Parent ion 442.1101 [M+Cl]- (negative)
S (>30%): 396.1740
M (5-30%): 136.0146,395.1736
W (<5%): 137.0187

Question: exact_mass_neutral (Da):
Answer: 407.1405
Question: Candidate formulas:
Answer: C18H19F2N5O4 (+0.5 ppm), C15H20F3N5O5 (-2.3 ppm), C13H28ClFN3O6P (+4.6 ppm); 71 CHNOPSFCl formulas within 5 ppm
Question: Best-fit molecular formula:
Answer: C18H19F2N5O4
Question: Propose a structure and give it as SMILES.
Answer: C(Oc1cnc(Nc2cnn(CCO)c2)nc1)c1c(F)c(OC)cc(OC)c1F
Question: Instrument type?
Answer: Orbitrap ID-X
Question: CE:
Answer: NCE 20%
